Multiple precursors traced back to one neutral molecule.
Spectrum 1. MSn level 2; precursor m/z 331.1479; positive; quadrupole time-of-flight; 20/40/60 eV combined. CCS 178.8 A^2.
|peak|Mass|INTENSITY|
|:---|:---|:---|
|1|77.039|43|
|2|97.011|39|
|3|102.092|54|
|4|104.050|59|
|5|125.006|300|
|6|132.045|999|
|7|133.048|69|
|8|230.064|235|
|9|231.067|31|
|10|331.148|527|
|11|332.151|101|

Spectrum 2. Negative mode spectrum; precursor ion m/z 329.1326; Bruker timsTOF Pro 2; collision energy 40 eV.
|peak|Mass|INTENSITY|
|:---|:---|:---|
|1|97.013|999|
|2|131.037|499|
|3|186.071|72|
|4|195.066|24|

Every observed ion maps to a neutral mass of 330.1406 from 331.1479 as [M+H]+; 330.1399 from 329.1326 as [M-H]-.
Which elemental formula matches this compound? C18H22N2O2S
What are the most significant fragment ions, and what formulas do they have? from the [M-H]- precursor, 131.037 C8H5NO-; 97.013 C5H5S-
What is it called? N-{2-[(4-hydroxypiperidin-1-yl)methyl]phenyl}-4-methylthiophene-3-carboxamide
Elucidated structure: Cc1cscc1C(=O)Nc1ccccc1CN1CCC(O)CC1
